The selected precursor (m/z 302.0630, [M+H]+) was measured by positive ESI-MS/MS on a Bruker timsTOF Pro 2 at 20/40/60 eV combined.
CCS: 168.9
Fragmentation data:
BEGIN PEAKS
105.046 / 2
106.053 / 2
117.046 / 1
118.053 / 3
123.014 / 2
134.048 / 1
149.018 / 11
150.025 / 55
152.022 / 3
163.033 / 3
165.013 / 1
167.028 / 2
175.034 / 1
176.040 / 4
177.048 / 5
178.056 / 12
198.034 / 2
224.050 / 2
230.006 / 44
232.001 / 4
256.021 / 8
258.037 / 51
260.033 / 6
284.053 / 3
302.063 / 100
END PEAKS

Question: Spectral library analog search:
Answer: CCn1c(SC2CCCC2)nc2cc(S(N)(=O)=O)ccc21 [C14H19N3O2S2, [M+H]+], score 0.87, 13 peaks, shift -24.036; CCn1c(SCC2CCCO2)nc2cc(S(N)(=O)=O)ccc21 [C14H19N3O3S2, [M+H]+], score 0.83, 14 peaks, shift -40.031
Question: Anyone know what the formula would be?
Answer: C11H15N3O3S2
Question: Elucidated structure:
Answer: CCn1c(SCCO)nc2cc(S(N)(=O)=O)ccc21
